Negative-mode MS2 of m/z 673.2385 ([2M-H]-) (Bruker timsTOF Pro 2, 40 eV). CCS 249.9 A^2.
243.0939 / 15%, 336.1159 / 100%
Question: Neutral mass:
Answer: 337.1227
Question: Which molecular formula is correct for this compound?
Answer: C19H16FN3O2
Question: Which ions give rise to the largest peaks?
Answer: 336.1159 C19H15FN3O2-, 243.0939 C14H12FN2O-
Question: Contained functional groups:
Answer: amide, benzene ring, aryl fluoride
Question: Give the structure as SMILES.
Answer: O=C(Nc1ccc(F)cc1)c1ccc(CNC(=O)c2ccc[nH]2)cc1
